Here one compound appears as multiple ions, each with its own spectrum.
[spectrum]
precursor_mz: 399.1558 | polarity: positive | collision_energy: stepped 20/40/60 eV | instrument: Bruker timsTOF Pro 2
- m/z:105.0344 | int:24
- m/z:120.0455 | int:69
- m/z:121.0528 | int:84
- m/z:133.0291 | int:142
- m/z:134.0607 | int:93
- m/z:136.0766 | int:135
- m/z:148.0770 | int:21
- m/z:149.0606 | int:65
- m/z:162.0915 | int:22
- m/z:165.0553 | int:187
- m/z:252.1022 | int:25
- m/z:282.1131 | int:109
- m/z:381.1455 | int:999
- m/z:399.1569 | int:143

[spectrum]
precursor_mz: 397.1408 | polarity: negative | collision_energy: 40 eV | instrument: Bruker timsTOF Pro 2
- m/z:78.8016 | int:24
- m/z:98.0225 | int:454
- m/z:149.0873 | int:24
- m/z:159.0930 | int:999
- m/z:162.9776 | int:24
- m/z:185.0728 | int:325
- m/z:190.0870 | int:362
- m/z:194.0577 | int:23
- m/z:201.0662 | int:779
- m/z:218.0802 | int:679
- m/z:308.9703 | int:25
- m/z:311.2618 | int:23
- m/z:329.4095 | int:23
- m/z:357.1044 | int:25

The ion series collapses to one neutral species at 398.1485 from 399.1558 as [M+H]+; 398.1481 from 397.1408 as [M-H]-.
FORMULA	C21H22N2O6
FRAGMENTS	from the [M+H]+ precursor, 381.1455 C21H21N2O5+, 165.0553 C9H9O3+, 136.0766 C8H10NO+, 134.0607 C8H8NO+, 133.0291 C8H5O2+
SMILES	O(C)c1ccc(CNC(=O)C2CC(=O)N(c3ccccc3OC)C2)cc1C(=O)O
